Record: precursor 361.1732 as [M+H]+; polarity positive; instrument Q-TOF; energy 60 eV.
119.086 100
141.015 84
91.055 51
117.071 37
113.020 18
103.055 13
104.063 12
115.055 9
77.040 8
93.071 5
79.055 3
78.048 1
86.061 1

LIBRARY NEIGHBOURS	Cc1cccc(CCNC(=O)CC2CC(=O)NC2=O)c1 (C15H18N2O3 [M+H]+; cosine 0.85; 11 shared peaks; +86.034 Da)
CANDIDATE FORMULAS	C12H29N2O8P (-0.6 ppm), C20H22F2N2O2 (+2.7 ppm), C13H19F3N8O (+7.0 ppm); 69 CHNOPSFCl formulas within 10 ppm
FORMULA	C20H22F2N2O2
GROUPS	amide, benzene ring, aryl fluoride
SMILES	Cc1ccccc1C(C)NC(=O)CCCNC(=O)c1ccc(F)cc1F
